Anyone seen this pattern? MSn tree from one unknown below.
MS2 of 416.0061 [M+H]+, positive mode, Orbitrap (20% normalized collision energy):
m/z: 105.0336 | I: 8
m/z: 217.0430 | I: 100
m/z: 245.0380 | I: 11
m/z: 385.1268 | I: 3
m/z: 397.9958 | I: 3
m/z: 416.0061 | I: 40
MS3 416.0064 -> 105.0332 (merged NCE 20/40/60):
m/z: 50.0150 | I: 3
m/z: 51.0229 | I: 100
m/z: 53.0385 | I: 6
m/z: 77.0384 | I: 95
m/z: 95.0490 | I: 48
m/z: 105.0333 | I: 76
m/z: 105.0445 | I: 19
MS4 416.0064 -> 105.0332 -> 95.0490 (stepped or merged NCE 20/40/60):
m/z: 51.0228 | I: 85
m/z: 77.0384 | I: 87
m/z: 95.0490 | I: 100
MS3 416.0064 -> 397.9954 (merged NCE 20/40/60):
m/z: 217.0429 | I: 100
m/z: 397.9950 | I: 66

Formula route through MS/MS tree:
C18H15BrN3O2S+ -(C11H10BrN3OS)-> C7H5O+
C18H15BrN3O2S+ -(H2O)-> C18H13BrN3OS+
So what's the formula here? C18H14BrN3O2S
Translate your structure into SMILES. c1c(Br)cccc1NC(=O)Cc1csc(NC(=O)c2ccccc2)n1
